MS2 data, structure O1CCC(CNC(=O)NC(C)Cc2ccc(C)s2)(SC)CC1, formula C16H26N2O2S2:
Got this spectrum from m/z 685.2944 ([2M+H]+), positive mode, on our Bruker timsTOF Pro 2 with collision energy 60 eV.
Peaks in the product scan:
       m/z  Intensity Annotation
   67.0554         12      C5H7+
   96.0817          3    C6H10N+
   97.0660         92     C6H9O+
  114.0923         18   C6H12NO+
  115.0591          9    C6H11S+
  139.0583        100    C8H11S+
  145.0693         60   C7H13OS+
  156.0814          6
  156.0849         10   C8H14NS+
  157.1022          3
  265.1281          3
  295.1475         19 C15H23N2O2S+
CCS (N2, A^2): 260.6
